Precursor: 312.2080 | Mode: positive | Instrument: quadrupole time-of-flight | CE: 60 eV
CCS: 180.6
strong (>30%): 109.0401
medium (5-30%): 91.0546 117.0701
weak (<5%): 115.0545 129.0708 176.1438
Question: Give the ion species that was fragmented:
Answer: [M+H]+
Question: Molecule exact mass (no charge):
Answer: 311.1998
Question: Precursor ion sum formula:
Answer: C19H26N3O+
Question: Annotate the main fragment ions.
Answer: 117.0701 C9H9+, 109.0401 C5H5N2O+, 91.0546 C7H7+
Question: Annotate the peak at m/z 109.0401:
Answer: C5H5N2O+
Question: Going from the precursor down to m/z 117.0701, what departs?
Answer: C10H17N3O
Question: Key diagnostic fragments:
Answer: 91.0546 = benzyl/tropylium
Question: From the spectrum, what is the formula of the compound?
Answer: C19H25N3O
Question: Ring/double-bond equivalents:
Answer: 9
Question: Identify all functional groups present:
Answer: amide; benzene ring; piperidine; pyrazole
Question: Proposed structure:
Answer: CCn1nc(C)cc1C(=O)N1CCC(c2ccccc2)C(C)C1
